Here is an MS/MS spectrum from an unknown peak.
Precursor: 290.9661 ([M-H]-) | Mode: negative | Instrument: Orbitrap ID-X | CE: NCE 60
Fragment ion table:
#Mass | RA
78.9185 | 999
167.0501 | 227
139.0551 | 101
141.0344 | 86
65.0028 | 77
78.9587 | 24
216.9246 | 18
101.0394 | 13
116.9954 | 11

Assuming [M-H]-, subtracting the adduct gives 290.9661 + 1.0073 = 291.9734 Da for the neutral.
Elemental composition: C13H9BrO3, -0.4 ppm, RDBE 9.
With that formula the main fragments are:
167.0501 C12H7O-, loss of CHBrO2
139.0551 C11H7-, loss of C2HBrO3
78.9185 Br-, loss of C13H8O3; bromide
Record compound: 3-Bromo-5-phenylsalicylic acid [C13H9BrO3] O=C(O)c1cc(-c2ccccc2)cc(Br)c1O
